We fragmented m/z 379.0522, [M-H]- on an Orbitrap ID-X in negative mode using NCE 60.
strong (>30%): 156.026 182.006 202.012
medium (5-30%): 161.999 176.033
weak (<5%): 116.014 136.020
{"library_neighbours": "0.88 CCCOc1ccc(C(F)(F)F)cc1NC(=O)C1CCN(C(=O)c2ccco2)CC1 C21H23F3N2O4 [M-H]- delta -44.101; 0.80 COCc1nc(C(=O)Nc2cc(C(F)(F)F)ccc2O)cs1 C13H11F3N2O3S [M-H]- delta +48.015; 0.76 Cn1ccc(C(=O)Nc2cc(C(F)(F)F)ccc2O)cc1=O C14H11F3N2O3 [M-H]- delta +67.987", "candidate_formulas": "C15H10F6N2O3 (-0.2 ppm), C10H14ClF5N6S (-3.8 ppm), C21H9ClN6 (+4.6 ppm); 96 CHNOPSFCl formulas within 5 ppm", "formula": "C15H10F6N2O3", "precursor_ion": "C15H9F6N2O3-", "fragments": "182.006 C8H2F2NO2-, 176.033 C7H5F3NO-, 161.999 C8HFNO2-, 156.026 C7H4F2NO-", "smiles": "O=C(Nc1cc(C(F)(F)F)ccc1O)Nc1cc(C(F)(F)F)ccc1O"}
